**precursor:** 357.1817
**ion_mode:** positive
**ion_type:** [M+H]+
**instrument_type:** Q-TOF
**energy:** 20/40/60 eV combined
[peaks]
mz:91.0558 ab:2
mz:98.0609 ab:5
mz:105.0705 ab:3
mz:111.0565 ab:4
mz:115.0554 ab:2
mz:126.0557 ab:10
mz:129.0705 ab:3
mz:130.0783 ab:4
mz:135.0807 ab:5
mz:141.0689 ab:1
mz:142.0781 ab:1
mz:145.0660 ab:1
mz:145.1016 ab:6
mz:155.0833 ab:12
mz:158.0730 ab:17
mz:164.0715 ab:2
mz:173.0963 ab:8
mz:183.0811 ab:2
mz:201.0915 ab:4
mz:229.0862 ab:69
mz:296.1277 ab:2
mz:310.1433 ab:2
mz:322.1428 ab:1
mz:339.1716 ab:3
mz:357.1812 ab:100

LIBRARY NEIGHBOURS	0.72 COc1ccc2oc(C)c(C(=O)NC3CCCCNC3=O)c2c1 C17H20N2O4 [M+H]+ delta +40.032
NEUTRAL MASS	356.1736
CANDIDATE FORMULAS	C20H24N2O4 (+2.3 ppm), C10H25FN8O3S (-2.8 ppm), C16H28F3O3P (+4.5 ppm), C20H25ClN4 (-6.6 ppm), C13H29N2O7P (+8.9 ppm); 58 CHNOPSFCl formulas within 10 ppm
FORMULA	C20H24N2O4
SMILES	N1(C(=O)c2ccc(COc3ccc(C)cc3C)o2)CCOC2CNCC21
NAME	(4aR,7aS)-4-{5-[(2,4-dimethylphenoxy)methyl]furan-2-carbonyl}-octahydropyrrolo[3,4-b][1,4]oxazine
